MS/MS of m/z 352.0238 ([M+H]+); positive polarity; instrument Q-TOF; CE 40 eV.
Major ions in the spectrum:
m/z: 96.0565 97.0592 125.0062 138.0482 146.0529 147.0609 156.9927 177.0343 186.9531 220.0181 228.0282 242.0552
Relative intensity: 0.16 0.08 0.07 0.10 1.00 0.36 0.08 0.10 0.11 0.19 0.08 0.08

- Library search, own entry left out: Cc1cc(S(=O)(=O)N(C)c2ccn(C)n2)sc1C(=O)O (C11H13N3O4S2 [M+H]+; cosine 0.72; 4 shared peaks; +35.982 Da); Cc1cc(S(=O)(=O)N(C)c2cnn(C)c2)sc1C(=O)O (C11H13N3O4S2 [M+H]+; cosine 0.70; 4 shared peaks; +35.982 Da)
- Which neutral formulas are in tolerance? C11H11F2N3O4S2 (+1.8 ppm), C9H13F3NO6PS (+3.4 ppm), C10H14Cl2F3N3OS (-6.1 ppm), C15H3F2N7S (+7.6 ppm), C10H13N3O7S2 (-8.5 ppm); 125 CHNOPSFCl formulas within 10 ppm
- What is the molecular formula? C11H11F2N3O4S2
- Which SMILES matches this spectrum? Cc1sc(C(=O)O)cc1S(=O)(=O)Nc1ccn(CC(F)F)n1
- Putative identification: 4-{[1-(2,2-difluoroethyl)-1H-pyrazol-3-yl]sulfamoyl}-5-methylthiophene-2-carboxylic acid
